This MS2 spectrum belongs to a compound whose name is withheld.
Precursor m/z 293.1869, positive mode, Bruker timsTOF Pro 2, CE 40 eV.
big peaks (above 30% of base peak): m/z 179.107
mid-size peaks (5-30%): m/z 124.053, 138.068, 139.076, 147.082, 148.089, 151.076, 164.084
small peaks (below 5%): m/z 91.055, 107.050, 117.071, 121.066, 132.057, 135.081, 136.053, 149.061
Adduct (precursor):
[M+H]+
Exact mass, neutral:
292.1787
Precursor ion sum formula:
C16H25N2O3+
Annotate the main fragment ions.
179.107 C11H15O2+; 164.084 C10H12O2+; 139.076 C8H11O2+
Can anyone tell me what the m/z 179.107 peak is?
C11H15O2+
Neutral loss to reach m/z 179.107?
C5H10N2O
Q: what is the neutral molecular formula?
C16H24N2O3
RDBE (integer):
6
What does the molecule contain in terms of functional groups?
amide, methoxy, primary amine, benzene ring, pyrrolidine
What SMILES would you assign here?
COc1ccc(C(C)(C)C(=O)N2CCC(N)C2)cc1OC
